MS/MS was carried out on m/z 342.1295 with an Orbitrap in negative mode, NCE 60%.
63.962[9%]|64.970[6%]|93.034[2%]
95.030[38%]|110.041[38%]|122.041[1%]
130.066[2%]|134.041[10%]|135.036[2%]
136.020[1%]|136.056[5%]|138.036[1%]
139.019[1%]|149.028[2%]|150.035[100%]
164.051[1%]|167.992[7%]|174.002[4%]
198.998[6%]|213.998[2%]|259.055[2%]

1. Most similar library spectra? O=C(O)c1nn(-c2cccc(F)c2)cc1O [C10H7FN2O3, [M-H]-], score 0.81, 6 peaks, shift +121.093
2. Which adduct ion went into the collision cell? [M-H]-
3. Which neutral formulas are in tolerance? C15H22FN3O3S (+0.5 ppm), C15H20ClF2N5 (-2.2 ppm), C12H23F2N3O4S (-2.8 ppm); 28 CHNOPSFCl formulas within 5 ppm
4. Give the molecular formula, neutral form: C15H22FN3O3S
5. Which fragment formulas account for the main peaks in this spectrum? 134.041 C8H5FN-, 110.041 C6H5FN-, 95.030 C6H4F-, 64.970 HO2S-, 63.962 O2S-
6. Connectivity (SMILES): Fc1ccc(NCC(=O)N(C)C)c(S(=O)(=O)NC2CC(C)C2)c1
